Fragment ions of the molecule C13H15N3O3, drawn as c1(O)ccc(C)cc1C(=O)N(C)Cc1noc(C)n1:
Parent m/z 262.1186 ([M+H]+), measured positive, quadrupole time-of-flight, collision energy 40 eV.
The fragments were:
77.039 23 C6H5+
79.055 10 C6H7+
107.049 27 C7H7O+
128.083 3 C5H10N3O+
135.045 100 C8H7O2+
